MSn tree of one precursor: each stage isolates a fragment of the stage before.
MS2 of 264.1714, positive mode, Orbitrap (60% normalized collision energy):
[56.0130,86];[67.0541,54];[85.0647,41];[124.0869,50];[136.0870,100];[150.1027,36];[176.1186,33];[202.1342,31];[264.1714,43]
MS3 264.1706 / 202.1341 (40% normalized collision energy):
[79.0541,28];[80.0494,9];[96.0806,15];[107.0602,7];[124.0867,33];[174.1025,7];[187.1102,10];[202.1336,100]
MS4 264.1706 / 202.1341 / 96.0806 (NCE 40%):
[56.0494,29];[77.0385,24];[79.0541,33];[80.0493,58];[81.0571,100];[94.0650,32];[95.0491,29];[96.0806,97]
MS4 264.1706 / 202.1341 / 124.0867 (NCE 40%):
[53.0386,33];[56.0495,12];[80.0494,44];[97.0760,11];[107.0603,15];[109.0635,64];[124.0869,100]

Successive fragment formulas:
C14H22N3O2+, minus C2H6O2 gives C12H16N3+, minus C6H6N2 gives C6H10N+
C14H22N3O2+, minus C2H6O2 gives C12H16N3+, minus C6H6 gives C6H10N3+
Precursor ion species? [M+H]+
What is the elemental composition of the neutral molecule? C14H21N3O2
In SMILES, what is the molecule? C1C(CCC(=O)O)CCCN1c1cc(CC)ncn1
